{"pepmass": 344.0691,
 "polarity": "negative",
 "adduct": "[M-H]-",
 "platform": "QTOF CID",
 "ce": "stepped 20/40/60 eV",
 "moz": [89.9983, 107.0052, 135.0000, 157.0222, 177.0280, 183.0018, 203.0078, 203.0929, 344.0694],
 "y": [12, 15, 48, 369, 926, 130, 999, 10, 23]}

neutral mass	345.0759
formula	C14H14F3N3O2S
rdbe	8
smiles	CC(Cc1ccsc1)NC(=O)Nc1cc(C(F)(F)F)c[nH]c1=O
